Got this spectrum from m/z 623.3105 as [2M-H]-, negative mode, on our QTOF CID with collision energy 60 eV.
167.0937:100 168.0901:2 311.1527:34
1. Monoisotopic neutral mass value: 312.1586
2. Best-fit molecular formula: C17H20N4O2
3. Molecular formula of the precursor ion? C34H39N8O4-
4. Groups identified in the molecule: amide; benzene ring; piperidine
5. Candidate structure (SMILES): O=C(C1Cc2ccccc2C1)N1CCCC(c2nc(=O)[nH][nH]2)C1
